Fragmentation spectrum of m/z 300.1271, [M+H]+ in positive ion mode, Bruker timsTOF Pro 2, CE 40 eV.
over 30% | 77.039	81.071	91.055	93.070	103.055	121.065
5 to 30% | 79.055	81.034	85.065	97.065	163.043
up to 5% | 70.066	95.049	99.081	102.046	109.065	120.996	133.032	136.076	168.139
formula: C14H21NO4S
name: 2-(furan-2-yl)-1-[(oxan-2-yl)methanesulfonyl]pyrrolidine
smiles: O=S(=O)(CC1CCCCO1)N1CCCC1c1ccco1
